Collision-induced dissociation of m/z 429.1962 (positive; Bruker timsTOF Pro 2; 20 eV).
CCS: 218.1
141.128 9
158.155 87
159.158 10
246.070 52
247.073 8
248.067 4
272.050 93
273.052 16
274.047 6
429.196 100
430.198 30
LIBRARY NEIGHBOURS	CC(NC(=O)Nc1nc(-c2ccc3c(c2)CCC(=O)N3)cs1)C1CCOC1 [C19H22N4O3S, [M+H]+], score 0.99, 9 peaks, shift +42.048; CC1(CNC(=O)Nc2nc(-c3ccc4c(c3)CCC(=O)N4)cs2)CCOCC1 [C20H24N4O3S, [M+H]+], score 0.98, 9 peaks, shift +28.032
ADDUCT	[M+H]+
FORMULA	C22H28N4O3S
FRAGMENTS	246.070 C12H12N3OS+; 158.155 C9H20NO+; 141.128 C9H17O+
SMILES	CC(C)(CNC(=O)Nc1nc(-c2ccc3c(c2)CCC(=O)N3)cs1)C1CCOCC1
